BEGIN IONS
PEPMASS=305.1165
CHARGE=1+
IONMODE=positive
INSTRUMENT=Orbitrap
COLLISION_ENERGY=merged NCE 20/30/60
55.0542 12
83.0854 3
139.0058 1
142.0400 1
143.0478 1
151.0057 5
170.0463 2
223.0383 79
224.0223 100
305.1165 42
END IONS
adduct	[M+H]+
fragments	223.0383 C9H8ClN4O+, 83.0854 C6H11+, 55.0542 C4H7+
formula	C15H17ClN4O
rdbe	9
smiles	O=C(NC1CCCCC1)c1ncn(-c2ccc(Cl)cc2)n1
